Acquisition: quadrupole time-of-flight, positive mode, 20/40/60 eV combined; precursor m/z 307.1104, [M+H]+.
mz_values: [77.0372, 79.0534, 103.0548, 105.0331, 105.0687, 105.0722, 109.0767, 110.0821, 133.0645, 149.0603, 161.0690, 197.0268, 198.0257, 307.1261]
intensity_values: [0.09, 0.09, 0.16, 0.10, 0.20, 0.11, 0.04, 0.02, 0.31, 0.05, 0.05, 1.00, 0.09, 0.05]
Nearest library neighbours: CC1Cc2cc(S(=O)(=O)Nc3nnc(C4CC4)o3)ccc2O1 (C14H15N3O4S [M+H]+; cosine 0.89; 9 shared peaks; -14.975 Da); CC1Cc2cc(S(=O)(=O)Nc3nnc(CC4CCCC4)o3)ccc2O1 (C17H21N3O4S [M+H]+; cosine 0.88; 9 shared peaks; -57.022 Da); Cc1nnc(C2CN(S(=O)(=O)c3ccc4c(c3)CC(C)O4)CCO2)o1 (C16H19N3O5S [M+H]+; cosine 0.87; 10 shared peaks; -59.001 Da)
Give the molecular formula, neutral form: C15H18N2O3S
Annotated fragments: 197.0268 C9H9O3S+; 133.0645 C9H9O+; 105.0687 C8H9+; 105.0331 C7H5O+; 103.0548 C8H7+
Structure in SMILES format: CC1(C#N)CCN(S(=O)(=O)c2ccc3c(c2)CCCO3)C1
Give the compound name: 1-(3,4-dihydro-2H-1-benzopyran-6-sulfonyl)-3-methylpyrrolidine-3-carbonitrile
